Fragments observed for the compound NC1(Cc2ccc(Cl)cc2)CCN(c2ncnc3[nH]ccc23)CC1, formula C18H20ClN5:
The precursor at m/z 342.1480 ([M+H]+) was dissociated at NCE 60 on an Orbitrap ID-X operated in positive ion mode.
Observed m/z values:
118.0397(6.6) "C6H4N3+"
125.0150(4.4) "C7H6Cl+"
135.0663(4.1) "C6H7N4+"
136.0504(2.5)
147.0662(100.0) "C7H7N4+"
148.0741(4.1) "C7H8N4+"
149.0820(3.0) "C7H9N4+"
201.1135(17.2) "C11H13N4+"
